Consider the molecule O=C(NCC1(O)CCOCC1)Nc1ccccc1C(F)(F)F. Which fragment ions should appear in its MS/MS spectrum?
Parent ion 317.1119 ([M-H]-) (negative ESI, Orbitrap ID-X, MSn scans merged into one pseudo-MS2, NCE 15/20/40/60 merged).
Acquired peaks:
strong (>30%): 41.998
medium (5-30%): 160.038 156.066 100.019
weak (<5%): 120.025 74.004 44.998 140.032
